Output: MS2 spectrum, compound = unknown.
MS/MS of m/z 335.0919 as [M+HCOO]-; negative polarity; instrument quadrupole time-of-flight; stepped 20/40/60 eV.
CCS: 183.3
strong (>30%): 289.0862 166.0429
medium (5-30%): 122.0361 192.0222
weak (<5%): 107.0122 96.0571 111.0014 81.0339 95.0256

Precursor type [M+HCOO]-; M(neutral) = 335.0919 - 44.9982 = 290.0937 Da.
Of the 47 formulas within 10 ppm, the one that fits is C14H15ClN4O (+0.9 ppm, RDBE 9).
Fragment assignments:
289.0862 C14H14ClN4O-, loss of formic acid from the adduct (CH2O2)
192.0222 C10H7ClNO-, loss of C5H9N3O2
166.0429 C9H9ClN-, loss of C6H7N3O3
122.0361 C5H4N3O-, loss of C10H12ClNO2
Parts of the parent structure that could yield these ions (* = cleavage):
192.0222 *C(=O)NC1(c2cccc(Cl)c2)CC1
166.0429 *NC1(c2cccc(Cl)c2)CC1
122.0361 *C(=O)Nc1cnn(C)c1
We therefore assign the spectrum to Cn1cc(NC(=O)NC2(c3cccc(Cl)c3)CC2)cn1, a compound of formula C14H15ClN4O.
